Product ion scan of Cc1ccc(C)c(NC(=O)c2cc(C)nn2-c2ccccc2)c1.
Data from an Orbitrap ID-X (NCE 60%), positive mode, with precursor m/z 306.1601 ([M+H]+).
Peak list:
**intense (> 30 %)** 91.054,105.070,116.049,118.065,159.091,185.071
**moderate (5–30 %)** 42.034,79.054,82.029,89.038,95.049,117.057,120.080,130.065,132.081,143.060,144.044,157.076,171.055,184.063
